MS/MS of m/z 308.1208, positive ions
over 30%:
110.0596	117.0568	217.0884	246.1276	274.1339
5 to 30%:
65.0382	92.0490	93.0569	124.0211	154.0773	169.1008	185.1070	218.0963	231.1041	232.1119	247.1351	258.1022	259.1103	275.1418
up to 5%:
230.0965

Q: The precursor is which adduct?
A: [M+H]+
Q: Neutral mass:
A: 307.1143
Q: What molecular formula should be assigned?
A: C18H17N3S
Q: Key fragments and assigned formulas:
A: 124.0211 C6H6NS+, 93.0569 C6H7N+, 92.0490 C6H6N+
Q: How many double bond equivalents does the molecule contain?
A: 12
Q: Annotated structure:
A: CCc1ccc(-c2ccc(SCc3ccccn3)nn2)cc1
Q: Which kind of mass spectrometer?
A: Orbitrap ID-X
Q: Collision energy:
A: NCE 60%
